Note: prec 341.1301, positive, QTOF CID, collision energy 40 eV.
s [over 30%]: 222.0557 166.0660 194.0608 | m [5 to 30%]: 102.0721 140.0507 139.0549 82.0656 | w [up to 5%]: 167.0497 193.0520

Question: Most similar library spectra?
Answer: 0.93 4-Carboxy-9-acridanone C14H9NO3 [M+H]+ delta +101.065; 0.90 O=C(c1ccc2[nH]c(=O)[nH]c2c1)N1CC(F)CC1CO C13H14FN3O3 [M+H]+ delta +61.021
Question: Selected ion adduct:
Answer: [M+H]+
Question: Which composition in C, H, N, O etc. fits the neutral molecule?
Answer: C19H17FN2O3
Question: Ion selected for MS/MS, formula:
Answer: C19H18FN2O3+
Question: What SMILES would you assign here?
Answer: N#Cc1ccc(Oc2cccc(C(=O)N3CC(F)CC3CO)c2)cc1
